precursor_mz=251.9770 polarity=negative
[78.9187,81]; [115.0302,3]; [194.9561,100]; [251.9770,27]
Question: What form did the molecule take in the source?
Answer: [M-H]-
Question: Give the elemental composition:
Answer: C9H8BrN3O
Question: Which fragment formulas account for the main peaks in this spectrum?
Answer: 194.9561 C7H4BrN2-, 78.9187 Br-
Question: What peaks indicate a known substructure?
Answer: 78.9187 = bromide
Question: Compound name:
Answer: 5-bromo-N-methyl-1H-indazole-3-carboxamide
Question: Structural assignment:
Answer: N(C)C(=O)c1n[nH]c2ccc(Br)cc12
Question: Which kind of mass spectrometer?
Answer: Orbitrap ID-X, MSn scans merged into one pseudo-MS2
Question: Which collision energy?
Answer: merged NCE 20/30/40/60
